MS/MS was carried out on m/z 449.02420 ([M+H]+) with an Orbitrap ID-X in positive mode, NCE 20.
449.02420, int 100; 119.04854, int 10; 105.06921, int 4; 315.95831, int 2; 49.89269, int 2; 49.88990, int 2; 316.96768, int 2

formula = C20H17IO4
fragments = 119.04854 C8H7O+; 105.06921 C8H9+
groups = ketone, benzene ring
smiles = Cc1ccc(C(=O)COc2ccc3c(C)c(C)c(=O)oc3c2I)cc1
